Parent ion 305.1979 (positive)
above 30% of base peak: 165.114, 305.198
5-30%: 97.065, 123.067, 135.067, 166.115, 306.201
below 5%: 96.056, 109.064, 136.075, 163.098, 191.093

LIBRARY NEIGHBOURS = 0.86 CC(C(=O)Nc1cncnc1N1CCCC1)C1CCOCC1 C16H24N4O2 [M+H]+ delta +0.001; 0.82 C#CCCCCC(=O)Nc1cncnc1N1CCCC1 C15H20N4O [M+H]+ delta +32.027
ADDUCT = [M+H]+
FORMULA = C16H24N4O2
PRECURSOR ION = C16H25N4O2+
GROUPS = amide, pyrrolidine, pyrimidine
NAME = 3-(oxan-3-yl)-N-[4-(pyrrolidin-1-yl)pyrimidin-5-yl]propanamide
SMILES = O=C(CCC1CCCOC1)Nc1cncnc1N1CCCC1
INSTRUMENT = Bruker timsTOF Pro 2
COLLISION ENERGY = 20/40/60 eV combined
CCS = 173.7
